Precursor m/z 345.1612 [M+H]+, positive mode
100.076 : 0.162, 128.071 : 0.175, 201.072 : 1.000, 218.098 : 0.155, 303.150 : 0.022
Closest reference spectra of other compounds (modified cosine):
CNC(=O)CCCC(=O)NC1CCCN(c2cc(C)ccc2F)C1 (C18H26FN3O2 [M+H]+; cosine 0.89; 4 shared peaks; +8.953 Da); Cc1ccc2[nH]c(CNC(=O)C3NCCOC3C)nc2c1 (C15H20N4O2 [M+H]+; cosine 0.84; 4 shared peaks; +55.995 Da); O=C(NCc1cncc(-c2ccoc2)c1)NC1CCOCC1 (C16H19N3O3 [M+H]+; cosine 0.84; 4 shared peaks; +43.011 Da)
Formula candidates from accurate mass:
C19H21FN2O3 (+0.9 ppm), C12H29N2O5PS (+1.3 ppm), C17H21ClN6 (+6.7 ppm); 61 CHNOPSFCl formulas within 10 ppm
Neutral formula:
C19H21FN2O3
Note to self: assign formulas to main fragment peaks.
201.072 C13H10FO+; 128.071 C6H10NO2+; 100.076 C5H10NO+
What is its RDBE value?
10
Molecular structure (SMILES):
CC(=O)NC(C)(C)C(=O)NCc1ccccc1Oc1ccccc1F
Instrument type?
Bruker timsTOF Pro 2
CE:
20 eV
Collision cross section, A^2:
178.1
